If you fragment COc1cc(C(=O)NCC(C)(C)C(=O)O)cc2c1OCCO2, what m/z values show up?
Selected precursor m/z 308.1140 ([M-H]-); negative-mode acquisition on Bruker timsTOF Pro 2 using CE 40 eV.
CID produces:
```text
208.0612,100 "C10H10NO4-"
150.0326,14 "C8H6O3-"
165.0547,12 "C9H9O3-"
137.0233,3 "C7H5O3-"
308.1143,3 "C15H18NO6-"
```
CCS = 178.9
